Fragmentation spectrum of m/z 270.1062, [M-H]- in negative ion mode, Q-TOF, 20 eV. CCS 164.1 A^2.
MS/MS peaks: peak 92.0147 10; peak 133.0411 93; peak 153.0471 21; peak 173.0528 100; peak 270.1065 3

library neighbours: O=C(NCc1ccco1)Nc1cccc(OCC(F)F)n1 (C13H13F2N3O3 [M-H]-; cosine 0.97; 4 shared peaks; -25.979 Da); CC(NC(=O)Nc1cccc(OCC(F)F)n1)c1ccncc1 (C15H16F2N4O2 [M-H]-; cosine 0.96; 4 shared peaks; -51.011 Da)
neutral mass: 271.1132
formula: C12H15F2N3O2
smiles: O=C(NCC1CC1)Nc1cccc(OCC(F)F)n1
